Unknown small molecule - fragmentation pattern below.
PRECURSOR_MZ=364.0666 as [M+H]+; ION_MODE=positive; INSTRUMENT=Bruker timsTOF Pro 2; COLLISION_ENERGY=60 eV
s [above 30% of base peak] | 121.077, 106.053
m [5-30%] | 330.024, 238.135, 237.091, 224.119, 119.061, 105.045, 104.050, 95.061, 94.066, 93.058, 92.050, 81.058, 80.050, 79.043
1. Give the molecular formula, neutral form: C16H18BrN3O2
2. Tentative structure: COc1cc(Br)cc(C)c1NC(=O)c1cc(N(C)C)ccn1
